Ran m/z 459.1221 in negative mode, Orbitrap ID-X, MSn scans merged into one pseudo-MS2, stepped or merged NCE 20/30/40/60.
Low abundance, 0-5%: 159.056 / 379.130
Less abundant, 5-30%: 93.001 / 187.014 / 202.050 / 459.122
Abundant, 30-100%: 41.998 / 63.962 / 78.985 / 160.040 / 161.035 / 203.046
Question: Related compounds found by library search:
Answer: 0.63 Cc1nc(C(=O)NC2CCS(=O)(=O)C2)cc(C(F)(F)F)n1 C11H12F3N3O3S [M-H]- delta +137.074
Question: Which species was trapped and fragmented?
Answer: [M-H]-
Question: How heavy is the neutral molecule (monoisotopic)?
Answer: 460.1304
Question: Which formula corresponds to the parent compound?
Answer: C22H24N2O7S
Question: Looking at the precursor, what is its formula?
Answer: C22H23N2O7S-
Question: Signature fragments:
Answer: 41.998 = cyanate
Question: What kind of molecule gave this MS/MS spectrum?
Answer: Organoheterocyclic compounds > Isoindoles and derivatives > Isoindolines
Question: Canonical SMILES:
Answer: CCOc1cc(C(CS(C)(=O)=O)N2C(=O)c3cccc(NC(C)=O)c3C2=O)ccc1OC
Question: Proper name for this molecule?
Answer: Apremilast
